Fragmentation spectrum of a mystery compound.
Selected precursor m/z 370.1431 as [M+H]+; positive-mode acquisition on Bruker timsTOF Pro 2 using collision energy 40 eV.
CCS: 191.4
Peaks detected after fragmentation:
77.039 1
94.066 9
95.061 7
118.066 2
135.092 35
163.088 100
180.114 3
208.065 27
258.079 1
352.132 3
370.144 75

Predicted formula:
C19H20ClN5O
Anyone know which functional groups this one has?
amide; benzene ring; imidazole; pyrazole; aryl chloride
Resolved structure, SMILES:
Cc1[nH]nc(NC(=O)C2CCn3c(cnc3C)C2)c1-c1ccc(Cl)cc1
